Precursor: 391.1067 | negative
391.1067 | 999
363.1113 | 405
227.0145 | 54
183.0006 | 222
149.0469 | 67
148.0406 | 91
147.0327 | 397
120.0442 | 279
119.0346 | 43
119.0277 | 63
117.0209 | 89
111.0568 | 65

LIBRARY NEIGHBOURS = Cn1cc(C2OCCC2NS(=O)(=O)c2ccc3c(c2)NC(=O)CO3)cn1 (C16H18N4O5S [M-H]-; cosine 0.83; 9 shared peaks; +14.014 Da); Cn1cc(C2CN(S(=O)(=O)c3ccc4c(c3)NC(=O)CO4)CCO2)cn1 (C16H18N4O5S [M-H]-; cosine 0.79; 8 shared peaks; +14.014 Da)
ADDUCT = [M-H]-
FORMULA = C17H20N4O5S
FRAGMENTS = 363.1113 C16H19N4O4S-; 148.0406 C8H6NO2-; 120.0442 C7H6NO-
GROUPS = lactam; sulfonamide; benzene ring; pyrazole
NAME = N-[(2R,3S)-2-(1-methyl-1H-pyrazol-4-yl)oxan-3-yl]-3-oxo-3,4-dihydro-2H-1,4-benzoxazine-6-sulfonamide
SMILES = Cn1cc(C2OCCCC2NS(=O)(=O)c2ccc3c(c2)NC(=O)CO3)cn1
INSTRUMENT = Bruker timsTOF Pro 2
COLLISION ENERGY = 40 eV
CCS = 191.4
